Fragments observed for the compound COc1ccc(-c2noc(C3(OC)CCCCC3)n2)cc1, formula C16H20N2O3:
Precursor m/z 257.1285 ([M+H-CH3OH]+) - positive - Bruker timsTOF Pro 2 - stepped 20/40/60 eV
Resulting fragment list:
Peak m/z  intensity label
-----------------------------
257.1295  999       C15H17N2O2+
175.0510  72        C9H7N2O2+
149.0721  171       C8H9N2O+
147.0562  69        C8H7N2O+
109.0658  506       C7H9O+
81.0709   714       C6H9+
79.0554   319       C6H7+
77.0398   120       C6H5+
Ion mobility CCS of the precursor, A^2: 161.5
